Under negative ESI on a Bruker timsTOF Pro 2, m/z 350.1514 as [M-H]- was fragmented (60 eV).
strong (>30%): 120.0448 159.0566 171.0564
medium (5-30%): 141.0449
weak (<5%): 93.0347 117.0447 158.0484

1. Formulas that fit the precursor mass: C20H21N3O3 (+1.1 ppm), C16H25F3NO2P (+3.3 ppm), C13H26FN5OS2 (+6.8 ppm), C14H26ClN3O5 (+7.3 ppm), C10H24F3N5O3S (+9.9 ppm); 53 CHNOPSFCl formulas within 10 ppm
2. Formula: C20H21N3O3
3. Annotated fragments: 171.0564 C10H7N2O-, 159.0566 C9H7N2O-, 141.0449 C9H5N2-, 120.0448 C7H6NO-
4. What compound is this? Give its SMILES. COc1ccc(CNC(=O)CCCc2nc3ccccc3c(=O)[nH]2)cc1
